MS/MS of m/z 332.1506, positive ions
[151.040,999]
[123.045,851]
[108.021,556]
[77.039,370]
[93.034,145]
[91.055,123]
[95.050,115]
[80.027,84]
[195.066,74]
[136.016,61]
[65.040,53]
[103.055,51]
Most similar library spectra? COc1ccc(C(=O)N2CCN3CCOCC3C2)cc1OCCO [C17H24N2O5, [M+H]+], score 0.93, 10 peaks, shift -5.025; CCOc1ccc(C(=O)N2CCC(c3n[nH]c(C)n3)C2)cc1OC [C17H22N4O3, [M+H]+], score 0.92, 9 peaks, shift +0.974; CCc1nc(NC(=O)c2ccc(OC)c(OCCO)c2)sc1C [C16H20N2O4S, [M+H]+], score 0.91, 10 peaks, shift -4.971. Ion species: [M+H]+. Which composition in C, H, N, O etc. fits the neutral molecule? C18H21NO5. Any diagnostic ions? 77.039 = phenyl. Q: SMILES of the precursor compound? COc1ccc(C(=O)N2CCCC2c2ccco2)cc1OCCO. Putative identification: 2-{5-[2-(furan-2-yl)pyrrolidine-1-carbonyl]-2-methoxyphenoxy}ethan-1-ol. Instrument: Bruker timsTOF Pro 2. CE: 60 eV.
